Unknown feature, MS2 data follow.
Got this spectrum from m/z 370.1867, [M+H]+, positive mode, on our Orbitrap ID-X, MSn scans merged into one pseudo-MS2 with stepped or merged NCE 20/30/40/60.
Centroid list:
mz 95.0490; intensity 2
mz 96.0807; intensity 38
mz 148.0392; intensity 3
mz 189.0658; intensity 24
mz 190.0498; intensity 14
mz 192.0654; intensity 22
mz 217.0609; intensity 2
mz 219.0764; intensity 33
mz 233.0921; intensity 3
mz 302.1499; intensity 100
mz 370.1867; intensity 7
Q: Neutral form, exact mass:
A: 369.1801
Q: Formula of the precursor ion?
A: C19H24N5O3+
Q: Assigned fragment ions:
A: 302.1499 C16H20N3O3+; 233.0921 C12H13N2O3+; 219.0764 C11H11N2O3+; 190.0498 C10H8NO3+; 189.0658 C10H9N2O2+; 96.0807 C6H10N+
Q: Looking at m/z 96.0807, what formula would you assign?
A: C6H10N+
Q: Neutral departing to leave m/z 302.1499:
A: C3H4N2
Q: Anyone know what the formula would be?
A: C19H23N5O3
Q: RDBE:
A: 11
Q: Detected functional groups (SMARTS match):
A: methoxy, tertiary amine, benzene ring, piperidine, imidazole, pyrimidine
Q: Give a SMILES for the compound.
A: COc1cc2nc(CN3CCCC(n4ccnc4)C3)[nH]c(=O)c2cc1OC
